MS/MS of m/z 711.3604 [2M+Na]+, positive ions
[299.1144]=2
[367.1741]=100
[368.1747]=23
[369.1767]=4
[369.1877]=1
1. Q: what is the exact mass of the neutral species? 344.1848
2. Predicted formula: C18H24N4O3
3. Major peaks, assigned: 367.1741 C18H24N4NaO3+
4. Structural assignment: CNC(=O)CCN(C)C(=O)c1ccc2c(c1)[nH]c(=O)n2C1CCCC1
5. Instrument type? Bruker timsTOF Pro 2
6. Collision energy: 60 eV
7. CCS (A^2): 269.7
